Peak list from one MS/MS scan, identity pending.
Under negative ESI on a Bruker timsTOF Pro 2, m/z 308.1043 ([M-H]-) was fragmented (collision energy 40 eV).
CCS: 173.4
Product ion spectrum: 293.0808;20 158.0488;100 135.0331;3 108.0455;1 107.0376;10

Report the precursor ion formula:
C17H14N3O3-
Annotate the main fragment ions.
293.0808 C16H11N3O3-; 158.0488 C9H6N2O-; 107.0376 C6H5NO-
Identify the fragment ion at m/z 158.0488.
C9H6N2O-
What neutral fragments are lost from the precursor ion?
CH3 (a methyl radical) to 293.0808
Which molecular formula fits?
C17H15N3O3
Functional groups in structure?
amide, methoxy, benzene ring, pyridine
Output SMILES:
O=C(Nc1ccc(OC)c2ncccc12)c1ccc(C)[nH]c1=O
